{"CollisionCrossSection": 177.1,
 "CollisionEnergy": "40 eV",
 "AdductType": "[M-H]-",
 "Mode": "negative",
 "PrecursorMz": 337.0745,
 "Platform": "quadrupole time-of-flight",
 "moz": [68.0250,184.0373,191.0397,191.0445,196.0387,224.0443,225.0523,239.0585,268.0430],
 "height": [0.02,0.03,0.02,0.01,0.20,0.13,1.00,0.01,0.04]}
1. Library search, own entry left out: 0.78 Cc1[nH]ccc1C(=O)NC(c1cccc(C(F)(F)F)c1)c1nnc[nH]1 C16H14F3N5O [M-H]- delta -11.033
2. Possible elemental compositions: C15H13F3N4S (+1.4 ppm), C11H17Cl2FN6O (-2.1 ppm), C20H10N4O2 (+4.1 ppm); 101 CHNOPSFCl formulas within 10 ppm
3. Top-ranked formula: C15H13F3N4S
4. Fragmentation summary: 268.0430 C13H9F3NS-, 224.0443 C10H5F3N3-
5. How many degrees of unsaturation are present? 10
6. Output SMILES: FC(F)(F)c1cccc(C(NCc2ccsc2)c2nnc[nH]2)c1
